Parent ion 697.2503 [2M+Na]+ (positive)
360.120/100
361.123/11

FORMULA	C15H20ClN5O2
INSTRUMENT	Bruker timsTOF Pro 2
COLLISION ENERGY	20/40/60 eV combined
CCS	251.8
